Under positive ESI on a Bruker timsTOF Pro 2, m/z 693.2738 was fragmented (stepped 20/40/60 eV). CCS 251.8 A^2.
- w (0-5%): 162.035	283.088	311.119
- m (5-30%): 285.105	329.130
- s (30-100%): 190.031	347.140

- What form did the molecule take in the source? [2M+H]+
- Elemental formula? C18H19FN2O4
- Write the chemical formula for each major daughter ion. 347.140 C18H20FN2O4+, 329.130 C18H18FN2O3+, 311.119 C18H16FN2O2+
- What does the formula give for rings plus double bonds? 10
- Resolved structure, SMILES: O=C(O)CCC1CCCN(C(=O)c2cc(=O)[nH]c3cc(F)ccc23)C1
